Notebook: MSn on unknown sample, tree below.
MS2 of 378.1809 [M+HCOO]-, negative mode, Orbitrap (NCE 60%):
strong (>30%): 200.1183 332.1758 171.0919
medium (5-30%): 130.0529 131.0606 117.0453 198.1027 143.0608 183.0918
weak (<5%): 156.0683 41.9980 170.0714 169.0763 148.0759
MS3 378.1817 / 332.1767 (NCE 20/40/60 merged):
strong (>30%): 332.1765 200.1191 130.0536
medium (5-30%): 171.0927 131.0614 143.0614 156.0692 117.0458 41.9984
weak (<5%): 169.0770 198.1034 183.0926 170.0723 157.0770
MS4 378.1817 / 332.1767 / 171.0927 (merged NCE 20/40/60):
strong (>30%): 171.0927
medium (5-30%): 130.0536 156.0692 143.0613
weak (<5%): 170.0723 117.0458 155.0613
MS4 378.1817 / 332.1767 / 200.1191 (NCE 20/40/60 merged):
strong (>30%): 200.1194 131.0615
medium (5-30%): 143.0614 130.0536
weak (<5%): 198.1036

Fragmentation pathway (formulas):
C22H24N3O3-, minus CH2O2 gives C21H22N3O-, minus C10H11NO gives C11H11N2-
C22H24N3O3-, minus CH2O2 gives C21H22N3O-, minus C9H8O gives C12H14N3-
Q: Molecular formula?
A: C21H23N3O
Q: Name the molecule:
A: 2-[1-(3,4-dimethylbenzoyl)piperidin-3-yl]-1H-1,3-benzodiazole
Q: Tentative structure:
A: Cc1ccc(C(=O)N2CCCC(c3nc4ccccc4[nH]3)C2)cc1C
